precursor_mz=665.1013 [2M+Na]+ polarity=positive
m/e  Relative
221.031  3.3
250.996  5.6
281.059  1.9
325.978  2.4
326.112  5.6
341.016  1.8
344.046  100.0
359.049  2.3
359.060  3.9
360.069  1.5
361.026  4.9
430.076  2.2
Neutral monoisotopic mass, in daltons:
321.0559
Which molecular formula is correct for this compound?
C12H11F4N3OS
What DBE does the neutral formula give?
7
MS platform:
Bruker timsTOF Pro 2
Energy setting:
40 eV
CCS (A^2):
240.1
